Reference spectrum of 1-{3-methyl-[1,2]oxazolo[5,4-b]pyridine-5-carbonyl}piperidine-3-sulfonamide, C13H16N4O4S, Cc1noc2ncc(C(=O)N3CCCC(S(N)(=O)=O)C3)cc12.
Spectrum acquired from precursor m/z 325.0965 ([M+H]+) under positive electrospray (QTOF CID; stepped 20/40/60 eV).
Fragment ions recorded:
325.0973 100 C13H17N4O4S+
161.0353 38 C8H5N2O2+
163.0512 25 C8H7N2O2+
133.0409 13 C7H5N2O+
244.1090 11 C13H14N3O2+
190.0624 7 C9H8N3O2+
105.0458 6 C6H5N2+
136.0411 6 C4H10NO2S+
106.0370 5
78.0349 3 C5H4N+
148.0649 3 C5H12N2OS+
82.0298 3 C4H4NO+
175.0511 2 C9H7N2O2+
Ion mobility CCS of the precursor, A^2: 170.6
